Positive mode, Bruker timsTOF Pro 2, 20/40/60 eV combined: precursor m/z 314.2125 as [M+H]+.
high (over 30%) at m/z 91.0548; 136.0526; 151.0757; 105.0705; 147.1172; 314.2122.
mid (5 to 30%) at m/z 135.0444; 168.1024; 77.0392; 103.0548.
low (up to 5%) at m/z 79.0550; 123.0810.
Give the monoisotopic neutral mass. 313.2042. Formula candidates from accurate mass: C13H27N7S (+1.1 ppm), C10H28FN7OS (-2.5 ppm), C20H27NO2 (+3.3 ppm), C9H27N7O5 (-6.8 ppm), C13H24FN7O (+8.3 ppm); 15 CHNOPSFCl formulas within 10 ppm. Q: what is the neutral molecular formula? C20H27NO2. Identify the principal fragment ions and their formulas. 168.1024 C9H14NO2+, 151.0757 C9H11O2+, 147.1172 C11H15+, 136.0526 C8H8O2+, 135.0444 C8H7O2+, 105.0705 C8H9+, 91.0548 C7H7+, 77.0392 C6H5+. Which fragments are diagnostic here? 91.0548 = benzyl/tropylium, 77.0392 = phenyl. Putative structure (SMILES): COc1cccc(CNC(c2ccccc2)C(C)(C)C)c1OC.
